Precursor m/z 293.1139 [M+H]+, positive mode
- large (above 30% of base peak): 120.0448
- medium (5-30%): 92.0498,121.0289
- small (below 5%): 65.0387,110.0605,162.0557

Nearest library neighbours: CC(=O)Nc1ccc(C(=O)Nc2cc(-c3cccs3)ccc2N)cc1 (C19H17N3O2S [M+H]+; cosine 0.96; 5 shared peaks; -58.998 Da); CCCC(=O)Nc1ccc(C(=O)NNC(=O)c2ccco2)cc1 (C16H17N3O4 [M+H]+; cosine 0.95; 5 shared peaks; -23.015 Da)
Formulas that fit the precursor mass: C9H19F3N2O3S (-0.8 ppm), C7H13F5N6O (-1.6 ppm), C14H16N2O5 (+2.4 ppm); 19 CHNOPSFCl formulas within 5 ppm
Formula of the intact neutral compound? C14H16N2O5
Assign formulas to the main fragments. 120.0448 C7H6NO+, 92.0498 C6H6N+
Elucidated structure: CC(=O)Nc1ccc(C(=O)N2CCOC(C(=O)O)C2)cc1
Instrument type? Orbitrap ID-X
Energy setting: NCE 60%
